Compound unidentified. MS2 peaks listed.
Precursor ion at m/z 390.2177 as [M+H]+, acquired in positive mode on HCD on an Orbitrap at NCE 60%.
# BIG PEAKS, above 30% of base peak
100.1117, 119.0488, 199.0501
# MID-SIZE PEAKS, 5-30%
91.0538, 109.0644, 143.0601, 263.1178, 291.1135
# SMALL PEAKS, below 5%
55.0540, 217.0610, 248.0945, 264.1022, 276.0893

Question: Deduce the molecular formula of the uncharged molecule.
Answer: C24H27N3O2
Question: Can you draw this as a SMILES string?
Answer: c1(C)cccc(C(=O)Nc2c(C(=O)N3CCC(C)CC3)[nH]c3ccc(C)cc23)c1
